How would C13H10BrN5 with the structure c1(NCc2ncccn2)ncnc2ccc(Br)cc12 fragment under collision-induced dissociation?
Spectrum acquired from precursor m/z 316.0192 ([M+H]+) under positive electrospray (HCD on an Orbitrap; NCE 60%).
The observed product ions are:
mz,intensity
81.0445,53
93.0445,6
108.0554,55
110.0711,5
111.0551,10
130.0524,9
132.0680,12
157.0633,8
208.9709,100
209.9789,4
210.0901,8
220.0745,9
235.9819,30
286.9932,5
298.9930,9
316.0195,4
